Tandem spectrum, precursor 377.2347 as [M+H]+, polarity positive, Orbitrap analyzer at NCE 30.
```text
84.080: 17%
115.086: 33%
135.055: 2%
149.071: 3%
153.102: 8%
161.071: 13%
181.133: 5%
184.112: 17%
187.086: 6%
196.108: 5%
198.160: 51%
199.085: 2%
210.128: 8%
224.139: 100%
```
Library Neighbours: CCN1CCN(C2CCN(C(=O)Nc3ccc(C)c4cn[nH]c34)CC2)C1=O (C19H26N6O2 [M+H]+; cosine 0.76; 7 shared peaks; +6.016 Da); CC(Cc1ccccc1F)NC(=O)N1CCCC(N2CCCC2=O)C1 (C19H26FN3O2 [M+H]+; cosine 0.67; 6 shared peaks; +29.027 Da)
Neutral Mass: 376.2275
Formula: C20H29FN4O2
Fragments: 224.139 C11H18N3O2+, 198.160 C10H20N3O+, 187.086 C11H11N2O+, 181.133 C10H17N2O+, 161.071 C9H9N2O+, 153.102 C8H13N2O+, 115.086 C5H11N2O+, 84.080 C5H10N+
Diagnostic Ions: 84.080 = tetrahydropyridinium (piperidine type)
Smiles: CCN1CCN(C2CCN(C(=O)NC(C)Cc3ccccc3F)CC2)C1=O
